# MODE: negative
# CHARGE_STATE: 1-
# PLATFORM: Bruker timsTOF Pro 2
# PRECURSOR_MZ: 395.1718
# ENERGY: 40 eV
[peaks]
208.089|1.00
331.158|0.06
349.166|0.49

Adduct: [M+HCOO]-
Formula: C20H22N4O2
Smiles: O=C(NC1CCC(O)CC1)c1cnc2c(cnn2Cc2ccccc2)c1
